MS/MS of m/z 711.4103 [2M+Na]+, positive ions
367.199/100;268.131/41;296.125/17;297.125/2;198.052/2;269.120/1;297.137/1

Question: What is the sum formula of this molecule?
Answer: C20H28N2O3
Question: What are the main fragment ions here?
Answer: 367.199 C20H28N2NaO3+, 296.125 C16H19NNaO3+, 268.131 C15H19NNaO2+
Question: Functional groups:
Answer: amide, benzene ring, pyrrolidine
Question: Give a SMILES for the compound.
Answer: CC(OCC1CC1)C(=O)NC(Cc1ccccc1)C(=O)N1CCCC1
Question: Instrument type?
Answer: Bruker timsTOF Pro 2
Question: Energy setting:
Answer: 60 eV
Question: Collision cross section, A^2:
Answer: 276.6
